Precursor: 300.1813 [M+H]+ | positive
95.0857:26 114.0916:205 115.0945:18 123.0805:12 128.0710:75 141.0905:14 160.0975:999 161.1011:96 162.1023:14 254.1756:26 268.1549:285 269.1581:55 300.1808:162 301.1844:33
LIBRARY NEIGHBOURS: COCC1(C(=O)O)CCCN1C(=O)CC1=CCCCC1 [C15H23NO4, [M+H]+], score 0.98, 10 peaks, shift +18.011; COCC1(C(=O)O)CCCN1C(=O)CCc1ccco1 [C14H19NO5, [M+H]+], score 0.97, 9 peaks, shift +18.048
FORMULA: C15H25NO5
FRAGMENTS: 268.1549 C14H22NO4+, 160.0975 C7H14NO3+, 128.0710 C6H10NO2+, 114.0916 C6H12NO+
GROUPS: carboxylic acid; amide; methoxy; pyrrolidine
NAME: 2-(methoxymethyl)-1-[3-(oxan-4-yl)propanoyl]pyrrolidine-2-carboxylic acid
SMILES: C1COCCC1CCC(=O)N1CCCC1(COC)C(=O)O
INSTRUMENT: Bruker timsTOF Pro 2
COLLISION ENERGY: 20 eV
CCS: 172.4
